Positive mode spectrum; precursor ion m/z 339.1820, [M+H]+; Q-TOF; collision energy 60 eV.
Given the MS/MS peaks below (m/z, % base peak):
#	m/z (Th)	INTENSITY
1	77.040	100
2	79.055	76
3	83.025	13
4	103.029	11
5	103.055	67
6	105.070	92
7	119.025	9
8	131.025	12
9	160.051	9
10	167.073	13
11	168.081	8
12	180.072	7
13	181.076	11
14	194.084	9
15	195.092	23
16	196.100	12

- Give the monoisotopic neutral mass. 338.1743
- What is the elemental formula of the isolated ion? C19H23N4O2+
- Key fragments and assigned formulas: 195.092 C13H11N2+; 167.073 C12H9N+; 131.025 C7H3N2O+; 105.070 C8H9+; 103.055 C8H7+; 83.025 C3H3N2O+; 79.055 C6H7+; 77.040 C6H5+
- Proposed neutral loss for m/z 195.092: C6H12N2O2
- Composition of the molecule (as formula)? C19H22N4O2
- Determine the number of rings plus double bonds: 11
- Best-matching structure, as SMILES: Cc1noc(-c2ccnc(NCc3cccc(COC(C)C)c3)c2)n1
